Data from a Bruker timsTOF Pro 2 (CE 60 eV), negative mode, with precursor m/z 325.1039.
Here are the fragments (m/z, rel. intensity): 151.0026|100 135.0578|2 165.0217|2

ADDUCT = [M-H]-
CANDIDATE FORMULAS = C15H17ClF2N4 (+0.6 ppm), C15H19FN2O3S (+3.5 ppm), C9H19ClF4N4O2 (-6.4 ppm), C12H17F3N2O5 (+6.8 ppm), C16H20FO4P (+8.7 ppm); 66 CHNOPSFCl formulas within 10 ppm
FORMULA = C15H19FN2O3S
FRAGMENTS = 151.0026 C8H4FS-
SMILES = COCCC(CO)NC(=O)NCc1cc2cc(F)ccc2s1
